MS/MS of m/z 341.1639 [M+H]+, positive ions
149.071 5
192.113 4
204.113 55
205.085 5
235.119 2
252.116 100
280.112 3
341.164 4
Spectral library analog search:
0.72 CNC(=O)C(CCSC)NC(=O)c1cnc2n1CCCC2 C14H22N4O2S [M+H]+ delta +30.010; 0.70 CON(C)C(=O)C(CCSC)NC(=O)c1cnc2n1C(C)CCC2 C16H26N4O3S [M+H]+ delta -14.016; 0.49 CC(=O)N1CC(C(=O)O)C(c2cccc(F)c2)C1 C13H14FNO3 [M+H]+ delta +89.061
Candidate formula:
C15H24N4O3S
Major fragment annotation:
252.116 C12H18N3OS+, 204.113 C11H14N3O+, 192.113 C10H14N3O+, 149.071 C8H9N2O+
Identify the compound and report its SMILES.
CON(C)C(=O)C(CCSC)NC(=O)c1cnc2n1CCCC2
MS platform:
Orbitrap ID-X
Collision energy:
NCE 30
